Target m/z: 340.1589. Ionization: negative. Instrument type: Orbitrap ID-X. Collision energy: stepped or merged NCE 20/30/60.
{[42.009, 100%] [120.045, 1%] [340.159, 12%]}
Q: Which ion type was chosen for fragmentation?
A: [M-H]-
Q: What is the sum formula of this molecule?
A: C18H20FN5O
Q: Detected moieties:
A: benzene ring, aryl fluoride
Q: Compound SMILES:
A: CCCn1nnnc1NCc1ccccc1OCc1ccc(F)cc1
